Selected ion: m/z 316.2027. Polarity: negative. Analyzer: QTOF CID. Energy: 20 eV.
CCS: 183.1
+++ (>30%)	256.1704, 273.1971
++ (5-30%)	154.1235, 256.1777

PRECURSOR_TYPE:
[M-H]-
Formulas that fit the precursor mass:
C18H27N3O2 (-1.1 ppm), C13H28ClN7 (+1.6 ppm), C11H24FN9O (+3.8 ppm), C16H32NO3P (-6.3 ppm), C14H23N9 (+7.4 ppm); 11 CHNOPSFCl formulas within 10 ppm
Write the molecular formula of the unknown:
C18H27N3O2
Annotate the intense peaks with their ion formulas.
273.1971 C17H25N2O-, 256.1704 C17H22NO-, 154.1235 C9H16NO-
Tentative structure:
Cc1cccc(C(CC(=O)NC2CCCCCC2)NC(N)=O)c1
Which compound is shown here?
3-(carbamoylamino)-N-cycloheptyl-3-(3-methylphenyl)propanamide
